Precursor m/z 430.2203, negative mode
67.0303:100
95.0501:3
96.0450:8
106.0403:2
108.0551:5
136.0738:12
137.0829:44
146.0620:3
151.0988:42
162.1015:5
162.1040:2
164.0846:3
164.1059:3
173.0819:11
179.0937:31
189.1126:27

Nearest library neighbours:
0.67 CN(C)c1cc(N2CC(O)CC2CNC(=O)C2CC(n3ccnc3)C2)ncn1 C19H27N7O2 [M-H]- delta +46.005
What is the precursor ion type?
[M+HCOO]-
Monoisotopic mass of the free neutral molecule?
385.2226
Formula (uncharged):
C19H27N7O2
Calculate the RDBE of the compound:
10
Canonical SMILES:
n1cnc(N2CC(O)CC2CNC(=O)C2CC(n3cccn3)C2)cc1N(C)C
Which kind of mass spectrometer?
Bruker timsTOF Pro 2
Collision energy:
60 eV
Collision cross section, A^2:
207.7
